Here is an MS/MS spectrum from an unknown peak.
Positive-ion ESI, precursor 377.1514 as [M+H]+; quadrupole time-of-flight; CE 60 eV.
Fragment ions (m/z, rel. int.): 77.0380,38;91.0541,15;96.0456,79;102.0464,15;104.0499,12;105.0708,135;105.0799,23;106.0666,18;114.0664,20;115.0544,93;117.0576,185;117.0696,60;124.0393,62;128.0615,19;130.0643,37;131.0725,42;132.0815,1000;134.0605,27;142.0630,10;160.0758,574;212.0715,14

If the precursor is [M+H]+, then M = 377.1514 - 1.0073 = 376.1441 Da.
Note: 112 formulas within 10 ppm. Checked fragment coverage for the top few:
C12H21FN8O3S 0.0 ppm, 100%
C16H22F2N2O6 -1.2 ppm, 99%
C20H17FN6O -1.8 ppm, 99%
C15H20N8O2S +3.0 ppm, 100%
C22H20N2O4 +4.8 ppm, 99%
Tie-break: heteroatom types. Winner C22H20N2O4 (+4.8 ppm, RDBE 14); runner-up C15H20N8O2S needs more element kinds.
Given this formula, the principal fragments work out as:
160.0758 C10H10NO+, loss of C12H11NO3
132.0815 C9H10N+, loss of C13H11NO4
124.0393 C6H6NO2+, loss of C16H15NO2
117.0696 C9H9+, loss of C13H12N2O4
117.0576 C8H7N+, loss of C14H14NO4
115.0544 C9H7+, loss of C13H14N2O4
105.0708 C8H9+, loss of C14H12N2O4
96.0456 C5H6NO+, loss of C17H15NO3
77.0380 C6H5+, loss of C16H16N2O4; phenyl
Putative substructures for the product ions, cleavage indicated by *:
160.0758 *C(C)c1ccc2c(c1)CC(=O)N2
124.0393 *Cc1ccoc1C(=O)N*
77.0380 *c1ccccc1
What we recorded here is N-[1-(2-oxo-2,3-dihydro-1H-indol-5-yl)ethyl]-3-(phenoxymethyl)furan-2-carboxamide, with formula C22H20N2O4 and SMILES CC(NC(=O)c1occc1COc1ccccc1)c1ccc2c(c1)CC(=O)N2.
